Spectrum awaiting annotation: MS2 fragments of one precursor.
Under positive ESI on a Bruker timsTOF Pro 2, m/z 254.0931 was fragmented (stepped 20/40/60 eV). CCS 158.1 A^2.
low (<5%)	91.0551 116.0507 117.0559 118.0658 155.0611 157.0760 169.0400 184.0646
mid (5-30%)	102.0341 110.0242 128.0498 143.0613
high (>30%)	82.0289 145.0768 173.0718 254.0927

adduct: [M+H-CH3OH]+
neutral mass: 285.1113
formula: C15H15N3O3
groups: amide, methoxy, nitrile, benzene ring
smiles: COCCN(C(=O)c1cc(C)no1)c1ccc(C#N)cc1
